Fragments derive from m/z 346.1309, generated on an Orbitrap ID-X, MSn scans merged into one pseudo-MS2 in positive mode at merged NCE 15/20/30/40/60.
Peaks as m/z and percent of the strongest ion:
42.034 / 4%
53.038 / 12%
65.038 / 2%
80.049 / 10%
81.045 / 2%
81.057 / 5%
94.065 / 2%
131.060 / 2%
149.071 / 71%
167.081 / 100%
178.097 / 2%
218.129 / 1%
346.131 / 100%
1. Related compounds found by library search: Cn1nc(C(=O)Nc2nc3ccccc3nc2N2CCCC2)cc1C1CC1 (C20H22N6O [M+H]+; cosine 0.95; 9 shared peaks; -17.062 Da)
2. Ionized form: [M+H]+
3. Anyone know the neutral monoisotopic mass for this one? 345.1244
4. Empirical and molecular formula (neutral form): C18H20ClN3O2
5. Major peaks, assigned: 149.071 C8H9N2O+, 81.057 C5H7N+, 80.049 C5H6N+, 53.038 C4H5+, 42.034 C2H4N+
6. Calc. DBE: 10
7. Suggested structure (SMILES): c1ccc(OC2CCN(C(=O)c3cc(C4CC4)n(C)n3)C2)c(Cl)c1
